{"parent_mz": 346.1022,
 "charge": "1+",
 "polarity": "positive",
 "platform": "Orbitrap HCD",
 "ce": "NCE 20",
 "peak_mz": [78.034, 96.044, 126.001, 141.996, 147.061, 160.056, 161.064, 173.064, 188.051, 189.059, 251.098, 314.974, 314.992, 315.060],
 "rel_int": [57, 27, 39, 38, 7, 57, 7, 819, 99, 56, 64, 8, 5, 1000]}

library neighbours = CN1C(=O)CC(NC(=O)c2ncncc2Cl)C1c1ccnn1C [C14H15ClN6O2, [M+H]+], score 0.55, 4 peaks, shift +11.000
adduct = [M+H]+
formula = C17H16FN3O2S
fragments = 315.060 C16H12FN2O2S+; 160.056 C10H7FN+; 141.996 C5H4NO2S+; 126.001 C5H4NOS+; 78.034 C5H4N+
rdbe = 11
class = Substituted pyrroles
name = Vonoprazan
smiles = CNCc1cc(-c2ccccc2F)n(S(=O)(=O)c2cccnc2)c1
